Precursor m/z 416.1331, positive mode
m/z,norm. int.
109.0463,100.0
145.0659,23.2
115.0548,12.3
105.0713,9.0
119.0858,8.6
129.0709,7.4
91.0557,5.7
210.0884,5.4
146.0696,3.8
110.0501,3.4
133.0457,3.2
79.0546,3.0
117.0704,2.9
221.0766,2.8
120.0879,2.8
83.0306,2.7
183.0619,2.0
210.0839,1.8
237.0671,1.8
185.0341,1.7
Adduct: [M+H]+
Neutral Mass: 415.1254
Formula: C22H22FNO4S
Precursor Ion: C22H23FNO4S+
Fragments: 133.0457 C9H6F+, 119.0858 C9H11+, 109.0463 C7H6F+
Name: N-(1,1-dioxo-1lambda6-thiolan-3-yl)-N-[(4-fluorophenyl)methyl]-2-(6-methyl-1-benzofuran-3-yl)acetamide
Smiles: O=S1(=O)CCC(N(Cc2ccc(F)cc2)C(=O)Cc2coc3cc(C)ccc23)C1
Instrument: Bruker timsTOF Pro 2
Collision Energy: 60 eV
Ccs: 203.2
